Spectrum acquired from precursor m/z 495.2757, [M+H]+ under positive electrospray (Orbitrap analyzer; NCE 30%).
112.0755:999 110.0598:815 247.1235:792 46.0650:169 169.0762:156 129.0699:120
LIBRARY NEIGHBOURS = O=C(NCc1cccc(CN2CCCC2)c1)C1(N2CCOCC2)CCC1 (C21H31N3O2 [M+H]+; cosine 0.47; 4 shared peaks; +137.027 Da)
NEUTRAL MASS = 494.2682
CANDIDATE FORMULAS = C31H34N4O2 (+0.5 ppm), C27H39FO7 (+0.9 ppm), C31H42OS2 (+1.4 ppm), C17H41Cl2FN8O3 (+4.4 ppm), C17H38ClF3N8O3 (-4.7 ppm); 83 CHNOPSFCl formulas within 5 ppm
FORMULA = C31H34N4O2
FRAGMENTS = 247.1235 C17H15N2+, 169.0762 C11H9N2+, 112.0755 C6H10NO+, 110.0598 C6H8NO+, 46.0650 C2H8N+
SMILES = CCC(=C(c1ccc(OCCNCC=CC(=O)N(C)C)cc1)c1ccc2[nH]ncc2c1)c1ccccc1
